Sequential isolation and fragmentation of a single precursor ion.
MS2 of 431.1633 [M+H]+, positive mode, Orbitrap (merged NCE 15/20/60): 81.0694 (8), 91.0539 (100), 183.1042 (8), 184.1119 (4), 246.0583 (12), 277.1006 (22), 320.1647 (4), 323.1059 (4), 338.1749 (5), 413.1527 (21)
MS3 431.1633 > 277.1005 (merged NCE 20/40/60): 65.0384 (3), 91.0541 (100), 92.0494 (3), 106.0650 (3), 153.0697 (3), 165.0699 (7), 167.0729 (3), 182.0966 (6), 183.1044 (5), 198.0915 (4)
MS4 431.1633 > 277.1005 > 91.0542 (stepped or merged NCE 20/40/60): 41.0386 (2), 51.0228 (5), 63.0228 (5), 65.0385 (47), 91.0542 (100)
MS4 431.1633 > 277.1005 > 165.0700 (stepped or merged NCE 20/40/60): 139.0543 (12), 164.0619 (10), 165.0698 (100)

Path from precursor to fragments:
C22H27N2O5S+ -(C8H10O3)-> C14H17N2O2S+ -(C7H10N2O2S)-> C7H7+
FORMULA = C22H26N2O5S
SMILES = CN(Cc1ccccc1)S(=O)(=O)c1ccc(NC(=O)C2CCCCC2C(=O)O)cc1
